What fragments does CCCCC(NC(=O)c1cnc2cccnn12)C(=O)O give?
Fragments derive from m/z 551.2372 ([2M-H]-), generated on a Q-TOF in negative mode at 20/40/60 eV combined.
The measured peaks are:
- Mz=93.047; y=4
- Mz=118.040; y=3; ann=C6H4N3-
- Mz=120.057; y=6; ann=C6H6N3-
- Mz=231.125; y=37; ann=C12H15N4O-
- Mz=275.115; y=100; ann=C13H15N4O3-
